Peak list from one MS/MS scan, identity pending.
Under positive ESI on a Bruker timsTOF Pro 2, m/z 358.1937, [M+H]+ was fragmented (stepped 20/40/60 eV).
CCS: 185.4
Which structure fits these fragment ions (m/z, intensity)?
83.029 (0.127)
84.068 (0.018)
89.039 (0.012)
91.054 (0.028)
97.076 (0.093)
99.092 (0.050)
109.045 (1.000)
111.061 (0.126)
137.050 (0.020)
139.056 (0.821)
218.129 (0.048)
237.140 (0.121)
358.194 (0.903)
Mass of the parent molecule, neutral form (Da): 357.1853. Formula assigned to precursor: C20H25FN3O2+. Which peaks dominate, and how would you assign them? 237.140 C13H18FN2O+, 139.056 C8H8FO+, 111.061 C7H8F+, 109.045 C7H6F+, 83.029 C5H4F+. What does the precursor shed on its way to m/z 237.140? C7H7NO. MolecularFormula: C20H24FN3O2. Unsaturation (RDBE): 10. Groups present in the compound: amide, methoxy, tertiary amine, benzene ring, piperazine, aryl fluoride. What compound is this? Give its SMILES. COc1ccc(F)cc1CN1CCN(CC(=O)Nc2ccccc2)CC1.
